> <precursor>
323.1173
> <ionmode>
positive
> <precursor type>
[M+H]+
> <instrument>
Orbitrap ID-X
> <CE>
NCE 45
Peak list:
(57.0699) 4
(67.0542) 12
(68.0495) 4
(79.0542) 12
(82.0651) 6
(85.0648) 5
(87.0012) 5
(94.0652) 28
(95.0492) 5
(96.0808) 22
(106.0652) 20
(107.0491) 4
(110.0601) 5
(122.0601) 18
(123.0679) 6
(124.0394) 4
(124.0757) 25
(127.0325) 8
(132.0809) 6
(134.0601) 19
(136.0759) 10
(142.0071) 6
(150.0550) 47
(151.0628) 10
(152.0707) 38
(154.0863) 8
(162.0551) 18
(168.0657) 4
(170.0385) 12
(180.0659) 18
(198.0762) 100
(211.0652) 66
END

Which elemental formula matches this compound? C14H18N4O3S
2D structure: CCCc1nnc(NC(=O)c2coc(C3CCOCC3)n2)s1
